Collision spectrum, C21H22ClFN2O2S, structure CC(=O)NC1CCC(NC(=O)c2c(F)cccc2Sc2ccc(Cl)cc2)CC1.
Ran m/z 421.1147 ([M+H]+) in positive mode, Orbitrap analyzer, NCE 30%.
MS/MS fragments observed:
60.0441 15
81.0695 5
98.0960 4
140.1066 31
264.9885 100
